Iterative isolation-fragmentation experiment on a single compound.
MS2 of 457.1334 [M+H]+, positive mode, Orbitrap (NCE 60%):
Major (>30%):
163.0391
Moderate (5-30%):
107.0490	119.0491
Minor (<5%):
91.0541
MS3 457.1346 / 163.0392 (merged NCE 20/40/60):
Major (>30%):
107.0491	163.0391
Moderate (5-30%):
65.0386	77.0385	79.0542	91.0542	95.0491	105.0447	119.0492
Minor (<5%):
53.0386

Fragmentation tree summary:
C20H25O12+, minus C11H18O9 gives C9H7O3+
1. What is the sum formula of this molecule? C20H24O12
2. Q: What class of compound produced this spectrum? Coumarin glycosides
3. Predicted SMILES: c1cc2ccc(=O)oc2cc1OC1OC(COC2OCC(O)(CO)C2O)C(O)C(O)C1O
4. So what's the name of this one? apiosylskimmin
